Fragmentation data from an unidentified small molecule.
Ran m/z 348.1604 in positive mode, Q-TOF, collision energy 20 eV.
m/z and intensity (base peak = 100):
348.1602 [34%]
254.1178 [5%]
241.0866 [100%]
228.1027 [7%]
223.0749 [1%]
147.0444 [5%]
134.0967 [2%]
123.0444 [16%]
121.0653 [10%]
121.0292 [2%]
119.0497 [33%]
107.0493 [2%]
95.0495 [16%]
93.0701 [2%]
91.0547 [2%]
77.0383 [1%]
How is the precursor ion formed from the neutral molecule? [M+H]+. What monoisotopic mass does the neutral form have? 347.1521. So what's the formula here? C22H21NO3. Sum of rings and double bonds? 13. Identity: N-(2-methylphenyl)-2-(2-phenoxyethoxy)benzamide. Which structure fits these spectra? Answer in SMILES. Cc1ccccc1NC(=O)c1ccccc1OCCOc1ccccc1.
